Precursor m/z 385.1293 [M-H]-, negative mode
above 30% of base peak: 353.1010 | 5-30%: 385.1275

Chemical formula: C21H22O7. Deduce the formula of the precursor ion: C21H21O7-. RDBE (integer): 11. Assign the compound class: Benzenoids > Anthracenes > Anthraquinones. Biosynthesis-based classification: Polyketides; Polycyclic aromatic polyketides; Anthraquinones and anthrones. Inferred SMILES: Oc1cc(O)c2c(c1)C(=O)c1cc(O)c(C(CCCCC)OC)c(O)c1C2=O. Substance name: 1,3,6,8-Tetrahydroxy-2-[(1S)-1-methoxyhexyl]anthracene-9,10-dione. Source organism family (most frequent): Trichocomaceae. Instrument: Orbitrap ID-X. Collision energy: NCE 20.
